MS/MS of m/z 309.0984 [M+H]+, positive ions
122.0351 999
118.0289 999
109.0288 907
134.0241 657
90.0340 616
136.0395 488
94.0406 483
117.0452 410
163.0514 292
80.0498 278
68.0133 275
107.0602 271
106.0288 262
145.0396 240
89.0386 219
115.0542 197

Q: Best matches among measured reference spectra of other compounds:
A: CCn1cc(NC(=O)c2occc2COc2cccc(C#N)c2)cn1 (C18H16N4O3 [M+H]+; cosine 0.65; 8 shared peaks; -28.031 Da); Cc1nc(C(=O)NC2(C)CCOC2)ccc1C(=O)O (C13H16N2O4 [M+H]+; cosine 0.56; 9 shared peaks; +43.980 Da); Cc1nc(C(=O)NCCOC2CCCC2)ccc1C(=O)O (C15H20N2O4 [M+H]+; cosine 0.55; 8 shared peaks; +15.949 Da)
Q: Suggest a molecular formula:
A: C16H12N4O3
Q: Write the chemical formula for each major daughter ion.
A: 118.0289 C7H4NO+, 109.0288 C6H5O2+, 94.0406 C4H4N3+, 90.0340 C6H4N+, 80.0498 C5H6N+
Q: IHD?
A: 13
Q: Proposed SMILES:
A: N#Cc1cccc(OCc2ccoc2C(=O)Nc2cn[nH]c2)c1
Q: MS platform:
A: Bruker timsTOF Pro 2
Q: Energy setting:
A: 60 eV
Q: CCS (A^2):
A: 171.6
